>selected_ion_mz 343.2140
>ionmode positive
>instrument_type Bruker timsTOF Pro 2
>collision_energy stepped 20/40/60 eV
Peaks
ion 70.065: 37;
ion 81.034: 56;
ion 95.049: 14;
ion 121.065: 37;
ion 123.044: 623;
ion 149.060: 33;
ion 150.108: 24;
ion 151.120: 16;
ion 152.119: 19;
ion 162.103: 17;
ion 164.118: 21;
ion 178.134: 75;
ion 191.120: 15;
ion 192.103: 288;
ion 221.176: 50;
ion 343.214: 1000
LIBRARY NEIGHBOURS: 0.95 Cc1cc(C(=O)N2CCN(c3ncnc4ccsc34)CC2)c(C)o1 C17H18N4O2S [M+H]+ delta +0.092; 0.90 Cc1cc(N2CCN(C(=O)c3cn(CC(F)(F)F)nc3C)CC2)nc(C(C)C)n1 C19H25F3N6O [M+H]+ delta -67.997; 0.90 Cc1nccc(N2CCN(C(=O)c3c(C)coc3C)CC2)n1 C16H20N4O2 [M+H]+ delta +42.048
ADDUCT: [M+H]+
CANDIDATE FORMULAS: C13H32Cl2N6 (+0.5 ppm), C19H26N4O2 (+3.4 ppm), C11H30N6O4S (+5.3 ppm), C24H26N2 (-8.4 ppm); 32 CHNOPSFCl formulas within 10 ppm
FORMULA: C19H26N4O2
PRECURSOR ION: C19H27N4O2+
FRAGMENTS: 192.103 C11H14NO2+, 178.134 C10H16N3+, 123.044 C7H7O2+
GROUPS: amide; piperazine; furan; pyrimidine
SMILES: Cc1cc(N2CCN(C(=O)c3cc(C)oc3C)CC2)nc(C(C)C)n1
